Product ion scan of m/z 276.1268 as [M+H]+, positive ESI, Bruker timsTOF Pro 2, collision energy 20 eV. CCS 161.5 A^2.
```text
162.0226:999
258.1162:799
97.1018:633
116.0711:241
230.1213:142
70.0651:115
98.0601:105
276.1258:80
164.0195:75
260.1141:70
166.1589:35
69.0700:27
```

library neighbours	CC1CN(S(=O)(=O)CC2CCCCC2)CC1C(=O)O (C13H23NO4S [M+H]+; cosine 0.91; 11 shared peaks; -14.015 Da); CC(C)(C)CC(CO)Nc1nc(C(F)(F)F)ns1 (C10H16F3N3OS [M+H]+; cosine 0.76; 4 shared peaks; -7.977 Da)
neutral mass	275.1191
candidate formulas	C11H19FN3O2P (-1.3 ppm), C12H21NO4S (+1.4 ppm), C13H17N5S (-3.4 ppm), C14H23Cl2N (-4.5 ppm), C13H22FNS2 (+6.4 ppm); 17 CHNOPSFCl formulas within 10 ppm
formula	C12H21NO4S
fragments	258.1162 C12H20NO3S+, 162.0226 C5H8NO3S+, 97.1018 C7H13+
smiles	O=C(O)C1CCN(S(=O)(=O)CC2CCCCC2)C1
